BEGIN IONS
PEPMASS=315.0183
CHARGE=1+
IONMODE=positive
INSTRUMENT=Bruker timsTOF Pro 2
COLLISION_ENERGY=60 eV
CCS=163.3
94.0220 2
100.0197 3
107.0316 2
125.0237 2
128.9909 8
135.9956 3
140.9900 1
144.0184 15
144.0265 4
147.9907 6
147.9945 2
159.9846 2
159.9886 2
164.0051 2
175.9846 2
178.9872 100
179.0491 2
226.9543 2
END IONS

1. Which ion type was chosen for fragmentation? [M+H]+
2. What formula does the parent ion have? C10H11ClF3N2O2S+
3. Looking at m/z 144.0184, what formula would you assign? C7H3F3+
4. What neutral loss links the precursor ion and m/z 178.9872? C3H8N2O2S
5. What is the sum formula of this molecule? C10H10ClF3N2O2S
6. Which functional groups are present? secondary amine, sulfonamide, benzene ring, trifluoromethyl, aryl chloride
7. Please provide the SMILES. O=S(=O)(NC1CNC1)c1ccc(Cl)cc1C(F)(F)F
8. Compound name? N-(azetidin-3-yl)-4-chloro-2-(trifluoromethyl)benzene-1-sulfonamide
